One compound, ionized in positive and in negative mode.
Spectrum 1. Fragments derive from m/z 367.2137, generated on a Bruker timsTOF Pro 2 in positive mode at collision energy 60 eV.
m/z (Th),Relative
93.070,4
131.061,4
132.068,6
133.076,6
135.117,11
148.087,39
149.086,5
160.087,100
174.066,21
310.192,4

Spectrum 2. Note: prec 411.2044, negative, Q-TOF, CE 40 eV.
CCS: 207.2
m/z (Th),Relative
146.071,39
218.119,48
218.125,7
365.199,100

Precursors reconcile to 366.2064 from 367.2137 as [M+H]+, 366.2062 from 411.2044 as [M+HCOO]-.
Question: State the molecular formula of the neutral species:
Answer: C21H26N4O2
Question: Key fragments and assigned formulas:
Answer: from the [M+HCOO]- precursor, 365.199 C21H25N4O2-; 218.119 C13H16NO2-; 146.071 C8H8N3-
Question: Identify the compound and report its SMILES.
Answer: C12CC3CC(C1)CC(C(=O)NCC(=O)Nc1ccc4nc(C)cn4c1)(C3)C2
